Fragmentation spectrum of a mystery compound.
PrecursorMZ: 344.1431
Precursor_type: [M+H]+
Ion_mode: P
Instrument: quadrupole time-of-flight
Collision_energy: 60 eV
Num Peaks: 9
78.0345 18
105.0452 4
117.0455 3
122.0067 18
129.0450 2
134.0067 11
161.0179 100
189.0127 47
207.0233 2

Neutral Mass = 343.1354
Precursor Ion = C18H22N3O2S+
Fragments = 189.0127 C9H5N2OS+; 161.0179 C8H5N2S+; 78.0345 C5H4N+
Formula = C18H21N3O2S
Rdbe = 10
Groups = amide, pyridine, piperidine, thiazole
Smiles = O=C(c1csc(-c2ccccn2)n1)N1CCC(C2CCCO2)CC1
